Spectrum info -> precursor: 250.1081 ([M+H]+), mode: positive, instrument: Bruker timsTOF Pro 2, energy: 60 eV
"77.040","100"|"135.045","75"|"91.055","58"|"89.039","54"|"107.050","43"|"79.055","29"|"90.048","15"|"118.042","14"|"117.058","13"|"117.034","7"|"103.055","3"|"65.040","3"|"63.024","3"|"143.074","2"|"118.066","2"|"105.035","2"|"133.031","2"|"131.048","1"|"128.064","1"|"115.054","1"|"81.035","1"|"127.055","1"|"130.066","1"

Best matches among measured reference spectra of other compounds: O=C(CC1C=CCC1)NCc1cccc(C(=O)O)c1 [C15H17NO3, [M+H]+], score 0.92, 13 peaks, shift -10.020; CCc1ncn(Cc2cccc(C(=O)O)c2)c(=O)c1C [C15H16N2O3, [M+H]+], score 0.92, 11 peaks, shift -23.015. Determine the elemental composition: C13H15NO4. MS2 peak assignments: 135.045 C8H7O2+; 91.055 C7H7+; 77.040 C6H5+. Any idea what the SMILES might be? COC1CN(C(=O)Cc2cccc(C(=O)O)c2)C1.
